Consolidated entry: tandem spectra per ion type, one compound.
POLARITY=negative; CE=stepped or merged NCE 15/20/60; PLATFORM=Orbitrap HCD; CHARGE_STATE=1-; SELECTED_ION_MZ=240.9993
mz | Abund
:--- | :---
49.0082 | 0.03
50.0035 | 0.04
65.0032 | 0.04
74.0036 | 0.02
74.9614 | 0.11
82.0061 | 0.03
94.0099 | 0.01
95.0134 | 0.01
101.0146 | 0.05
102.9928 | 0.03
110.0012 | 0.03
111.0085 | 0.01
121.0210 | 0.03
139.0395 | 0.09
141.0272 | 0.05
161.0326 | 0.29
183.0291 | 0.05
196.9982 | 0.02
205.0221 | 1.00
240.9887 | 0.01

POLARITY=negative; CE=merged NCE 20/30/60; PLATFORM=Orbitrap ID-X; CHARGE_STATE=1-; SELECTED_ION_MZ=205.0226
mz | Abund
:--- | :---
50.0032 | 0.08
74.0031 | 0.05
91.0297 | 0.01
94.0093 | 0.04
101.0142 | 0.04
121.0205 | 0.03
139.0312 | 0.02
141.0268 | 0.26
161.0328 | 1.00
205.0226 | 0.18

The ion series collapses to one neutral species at 206.0299 from 240.9993 as [M+Cl]-; 206.0299 from 205.0226 as [M-H]-.
Formula: C7H5F3N2O2
Fragments: from the [M+Cl]- precursor, 205.0221 C7H4F3N2O2-, 161.0326 C6H4F3N2-, 141.0272 C6H3F2N2-, 121.0210 C6H2FN2-, 101.0146 C6HN2-
Smiles: Nc1ccc(C(F)(F)F)nc1C(=O)O
Name: 3-Amino-6-(trifluoromethyl)picolinic acid
